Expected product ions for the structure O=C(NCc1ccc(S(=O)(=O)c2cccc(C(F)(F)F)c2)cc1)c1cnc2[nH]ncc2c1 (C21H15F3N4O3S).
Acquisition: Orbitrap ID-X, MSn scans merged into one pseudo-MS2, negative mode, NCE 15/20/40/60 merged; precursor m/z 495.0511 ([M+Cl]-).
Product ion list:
strong (>30%): 118.0407 459.0724
medium (5-30%): 117.0331 208.9884 285.0191 495.0494
weak (<5%): 250.0848 340.0240
